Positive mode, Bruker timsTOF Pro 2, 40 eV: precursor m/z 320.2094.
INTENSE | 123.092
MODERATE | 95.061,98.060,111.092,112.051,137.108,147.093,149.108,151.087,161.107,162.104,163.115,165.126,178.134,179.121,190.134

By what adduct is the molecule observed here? [M+H]+
So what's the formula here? C16H25N5O2
Fragmentation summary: 179.121 C10H15N2O+; 151.087 C8H11N2O+; 123.092 C7H11N2+; 111.092 C6H11N2+; 98.060 C5H8NO+
What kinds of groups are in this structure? secondary amine, pyrazole
Any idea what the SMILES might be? CCCc1nc(CNC2CCOC2c2c(C)nn(C)c2C)no1
Putative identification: (2R,3S)-N-[(5-propyl-1,2,4-oxadiazol-3-yl)methyl]-2-(1,3,5-trimethyl-1H-pyrazol-4-yl)oxolan-3-amine
